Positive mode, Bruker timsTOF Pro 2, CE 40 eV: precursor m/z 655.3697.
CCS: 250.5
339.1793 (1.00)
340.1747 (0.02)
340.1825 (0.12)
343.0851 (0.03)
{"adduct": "[2M+Na]+", "formula": "C17H24N4O2", "rdbe": "8"}
